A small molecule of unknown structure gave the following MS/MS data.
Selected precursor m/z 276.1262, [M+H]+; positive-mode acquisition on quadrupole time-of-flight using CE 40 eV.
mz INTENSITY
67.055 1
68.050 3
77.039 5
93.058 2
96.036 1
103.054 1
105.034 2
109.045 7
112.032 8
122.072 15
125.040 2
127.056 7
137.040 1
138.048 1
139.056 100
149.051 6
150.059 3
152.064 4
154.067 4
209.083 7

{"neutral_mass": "275.1182", "precursor_ion": "C13H15FN5O+", "fragments": "209.083 C9H10FN4O+, 139.056 C8H8FO+, 127.056 C7H8FO+, 109.045 C7H6F+, 77.039 C6H5+", "diagnostic_ions": "109.045 = fluorobenzyl; 77.039 = phenyl", "formula": "C13H14FN5O", "rdbe": "9", "groups": "methoxy, nitrile, benzene ring, aryl fluoride", "smiles": "COc1ccc(Cc2nnnn2CCCC#N)cc1F"}
